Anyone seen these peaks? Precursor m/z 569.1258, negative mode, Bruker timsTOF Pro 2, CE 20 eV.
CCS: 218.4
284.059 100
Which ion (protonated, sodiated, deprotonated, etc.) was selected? [2M-H]-
What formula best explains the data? C12H15NO5S
